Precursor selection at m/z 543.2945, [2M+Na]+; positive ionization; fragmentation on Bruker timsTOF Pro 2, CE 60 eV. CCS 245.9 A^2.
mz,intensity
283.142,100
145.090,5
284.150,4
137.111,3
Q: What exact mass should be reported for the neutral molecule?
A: 260.1525
Q: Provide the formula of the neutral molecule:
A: C15H20N2O2
Q: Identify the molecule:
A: 2-[3-(propan-2-yl)-1,2-oxazole-5-carbonyl]-2,3,3a,4,7,7a-hexahydro-1H-isoindole
Q: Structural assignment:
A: C1C=CCC2CN(C(=O)c3cc(C(C)C)no3)CC12
